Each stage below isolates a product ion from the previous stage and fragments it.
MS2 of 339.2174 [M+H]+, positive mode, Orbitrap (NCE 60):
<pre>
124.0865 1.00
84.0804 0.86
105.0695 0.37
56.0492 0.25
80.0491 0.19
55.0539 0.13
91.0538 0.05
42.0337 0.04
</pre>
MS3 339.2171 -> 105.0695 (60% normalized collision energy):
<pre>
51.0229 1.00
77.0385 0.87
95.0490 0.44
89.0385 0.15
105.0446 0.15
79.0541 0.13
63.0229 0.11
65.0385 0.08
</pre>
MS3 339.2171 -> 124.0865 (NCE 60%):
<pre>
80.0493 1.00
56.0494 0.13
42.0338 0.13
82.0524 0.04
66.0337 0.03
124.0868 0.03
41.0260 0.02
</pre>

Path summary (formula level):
C20H27N4O+ -(C12H18N4O)-> C8H9+
C20H27N4O+ -(C14H17NO)-> C6H10N3+
1. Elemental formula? C20H26N4O
2. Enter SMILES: Cc1cc(N(C)C2CCN(C(=O)CCc3ccccc3)CC2)ncn1
